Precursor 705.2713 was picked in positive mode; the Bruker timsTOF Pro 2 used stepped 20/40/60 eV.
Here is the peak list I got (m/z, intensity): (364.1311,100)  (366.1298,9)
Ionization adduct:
[2M+Na]+
Formula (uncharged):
C15H23N3O4S
